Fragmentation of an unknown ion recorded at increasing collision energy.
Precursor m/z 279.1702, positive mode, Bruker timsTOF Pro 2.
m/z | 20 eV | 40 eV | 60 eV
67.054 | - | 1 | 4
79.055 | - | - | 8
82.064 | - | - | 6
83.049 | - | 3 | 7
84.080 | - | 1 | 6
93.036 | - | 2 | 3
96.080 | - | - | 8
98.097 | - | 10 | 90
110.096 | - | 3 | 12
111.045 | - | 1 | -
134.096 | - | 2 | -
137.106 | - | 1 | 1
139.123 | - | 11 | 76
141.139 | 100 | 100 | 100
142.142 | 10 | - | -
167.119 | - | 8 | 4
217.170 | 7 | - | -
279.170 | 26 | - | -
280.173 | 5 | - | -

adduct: [M+H]+
fragments: 141.139 C8H17N2+; 139.123 C8H15N2+; 110.096 C7H12N+; 98.097 C6H12N+
formula: C15H22N2O3
smiles: O=C(O)C1(C(=O)N2CCN3CCCCC3C2)CC=CC1
name: 1-{octahydro-1H-pyrido[1,2-a]pyrazine-2-carbonyl}cyclopent-3-ene-1-carboxylic acid
